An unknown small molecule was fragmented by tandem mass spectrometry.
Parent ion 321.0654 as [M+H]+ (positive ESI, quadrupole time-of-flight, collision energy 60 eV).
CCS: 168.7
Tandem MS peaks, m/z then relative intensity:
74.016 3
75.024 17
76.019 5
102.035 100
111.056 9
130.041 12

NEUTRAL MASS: 320.0579
PRECURSOR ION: C13H13N4O4S+
FRAGMENTS: 111.056 C5H7N2O+, 102.035 C7H4N+, 75.024 C6H3+
FORMULA: C13H12N4O4S
RDBE: 10
GROUPS: amide, aniline nitrogen, nitrile, sulfonamide, benzene ring
SMILES: Cc1cc(N(CC(N)=O)S(=O)(=O)c2cccc(C#N)c2)no1
